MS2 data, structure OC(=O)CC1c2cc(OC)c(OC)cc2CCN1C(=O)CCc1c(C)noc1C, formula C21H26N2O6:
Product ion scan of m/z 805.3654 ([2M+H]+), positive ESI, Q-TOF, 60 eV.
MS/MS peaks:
# MAJOR
191.1077, 192.1026, 208.1338, 234.1131, 343.1657, 385.1766
# MODERATE
110.0606, 216.1026, 217.0869, 359.1967
CCS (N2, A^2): 276.0
